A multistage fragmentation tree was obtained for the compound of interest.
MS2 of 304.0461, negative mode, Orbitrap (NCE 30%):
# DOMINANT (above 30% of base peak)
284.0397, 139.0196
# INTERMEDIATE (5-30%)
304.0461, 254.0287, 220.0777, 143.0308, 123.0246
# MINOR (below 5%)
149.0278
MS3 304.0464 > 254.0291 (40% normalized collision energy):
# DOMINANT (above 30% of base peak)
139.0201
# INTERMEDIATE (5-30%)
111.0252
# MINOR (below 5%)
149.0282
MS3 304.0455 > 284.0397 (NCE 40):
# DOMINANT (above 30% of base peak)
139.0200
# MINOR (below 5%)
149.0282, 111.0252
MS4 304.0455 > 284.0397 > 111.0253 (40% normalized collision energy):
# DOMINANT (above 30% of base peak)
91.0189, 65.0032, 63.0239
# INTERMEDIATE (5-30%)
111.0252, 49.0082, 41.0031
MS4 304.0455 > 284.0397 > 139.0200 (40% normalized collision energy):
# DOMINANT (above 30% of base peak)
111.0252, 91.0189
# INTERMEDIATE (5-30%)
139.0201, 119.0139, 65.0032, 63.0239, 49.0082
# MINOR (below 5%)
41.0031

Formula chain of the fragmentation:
C12H12F2NO4S- -(CH3FO)-> C11H9FNO3S-
C12H12F2NO4S- -(FH)-> C12H11FNO4S-
1. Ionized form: [M-H]-
2. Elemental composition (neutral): C12H13F2NO4S
3. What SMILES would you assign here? Cc1cc(F)c(S(=O)(=O)NC(=O)C2(C)COC2)cc1F
